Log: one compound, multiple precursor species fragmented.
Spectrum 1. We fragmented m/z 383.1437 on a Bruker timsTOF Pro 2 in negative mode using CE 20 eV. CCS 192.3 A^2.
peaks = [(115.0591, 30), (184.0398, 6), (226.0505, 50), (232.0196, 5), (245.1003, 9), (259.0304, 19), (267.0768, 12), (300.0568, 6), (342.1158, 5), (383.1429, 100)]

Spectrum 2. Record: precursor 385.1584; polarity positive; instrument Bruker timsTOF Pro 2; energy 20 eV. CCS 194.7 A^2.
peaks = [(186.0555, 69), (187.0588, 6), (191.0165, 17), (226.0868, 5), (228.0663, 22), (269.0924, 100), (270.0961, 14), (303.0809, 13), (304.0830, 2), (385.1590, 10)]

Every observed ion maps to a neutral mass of 384.1510 from 383.1437 as [M-H]-; 384.1511 from 385.1584 as [M+H]+.
FORMULA	C21H24N2O3S
FRAGMENTS	from the [M-H]- precursor, 300.0568 C15H12N2O3S-; 267.0768 C15H11N2O3-; 245.1003 C15H17OS-; 226.0505 C13H8NO3-; 115.0591 C6H11S-
SMILES	Cc1noc(C)c1NC(=O)c1oc2ccccc2c1CSC1CCCCC1
